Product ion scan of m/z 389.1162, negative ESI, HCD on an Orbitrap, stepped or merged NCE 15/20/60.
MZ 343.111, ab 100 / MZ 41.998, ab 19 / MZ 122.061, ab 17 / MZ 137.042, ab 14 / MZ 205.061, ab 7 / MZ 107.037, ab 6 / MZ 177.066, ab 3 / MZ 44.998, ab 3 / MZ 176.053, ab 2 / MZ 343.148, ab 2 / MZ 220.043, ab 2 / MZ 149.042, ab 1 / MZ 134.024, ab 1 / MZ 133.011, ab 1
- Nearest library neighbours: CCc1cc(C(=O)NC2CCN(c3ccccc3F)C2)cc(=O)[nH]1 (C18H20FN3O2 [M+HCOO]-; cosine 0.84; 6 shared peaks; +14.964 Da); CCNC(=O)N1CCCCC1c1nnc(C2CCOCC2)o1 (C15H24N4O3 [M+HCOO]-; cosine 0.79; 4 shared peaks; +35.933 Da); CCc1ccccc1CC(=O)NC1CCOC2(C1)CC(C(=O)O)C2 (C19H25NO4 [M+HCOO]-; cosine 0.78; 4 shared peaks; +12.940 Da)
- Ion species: [M+HCOO]-
- Formulas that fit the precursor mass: C11H14F6N6 (-1.2 ppm), C18H20N2O3S (-4.3 ppm), C14H21F4O3P (+4.5 ppm); 40 CHNOPSFCl formulas within 5 ppm
- Molecular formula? C18H20N2O3S
- formula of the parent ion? C19H21N2O5S-
- Can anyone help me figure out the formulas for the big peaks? 343.111 C18H19N2O3S-; 122.061 C7H8NO-; 41.998 CNO-
- Which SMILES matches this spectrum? COc1cccc(NC(=O)CNC(=O)c2cc3c(s2)CCCC3)c1
